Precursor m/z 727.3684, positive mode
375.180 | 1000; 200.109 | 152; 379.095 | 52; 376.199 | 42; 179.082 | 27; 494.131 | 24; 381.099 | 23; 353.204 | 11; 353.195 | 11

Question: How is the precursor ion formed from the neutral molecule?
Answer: [2M+Na]+
Question: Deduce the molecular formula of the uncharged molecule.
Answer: C20H24N4O2
Question: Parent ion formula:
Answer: C40H48N8NaO4+
Question: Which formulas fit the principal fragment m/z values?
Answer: 375.180 C20H24N4NaO2+
Question: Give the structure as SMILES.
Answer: c1cc(C(=O)N2CCCCC2c2ncon2)c2ccn(CC(C)C)c2c1
Question: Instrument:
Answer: Bruker timsTOF Pro 2
Question: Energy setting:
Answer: 40 eV
Question: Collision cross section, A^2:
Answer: 271.4
